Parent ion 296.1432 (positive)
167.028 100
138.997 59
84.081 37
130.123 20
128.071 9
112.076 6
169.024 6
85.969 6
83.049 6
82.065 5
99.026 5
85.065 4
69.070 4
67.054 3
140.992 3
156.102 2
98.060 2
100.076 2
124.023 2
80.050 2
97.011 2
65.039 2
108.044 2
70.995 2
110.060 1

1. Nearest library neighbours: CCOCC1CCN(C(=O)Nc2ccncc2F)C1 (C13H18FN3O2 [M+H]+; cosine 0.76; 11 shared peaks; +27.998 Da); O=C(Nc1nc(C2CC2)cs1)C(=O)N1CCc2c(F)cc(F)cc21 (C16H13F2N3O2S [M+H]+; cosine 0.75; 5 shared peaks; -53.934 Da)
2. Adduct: [M+H]+
3. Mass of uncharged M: 295.1354
4. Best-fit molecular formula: C14H21N3O2S
5. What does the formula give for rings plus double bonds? 6
6. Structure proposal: CCOCC1CCN(C(=O)Nc2nc(C3CC3)cs2)C1
7. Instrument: Bruker timsTOF Pro 2
8. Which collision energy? 40 eV
9. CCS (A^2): 173.5
